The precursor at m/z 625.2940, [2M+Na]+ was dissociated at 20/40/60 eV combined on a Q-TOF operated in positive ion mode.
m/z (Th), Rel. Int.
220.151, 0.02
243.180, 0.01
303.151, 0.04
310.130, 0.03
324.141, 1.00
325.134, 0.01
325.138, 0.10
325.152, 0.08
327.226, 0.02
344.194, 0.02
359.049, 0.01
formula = C15H19N5O2
precursor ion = C30H38N10NaO4+
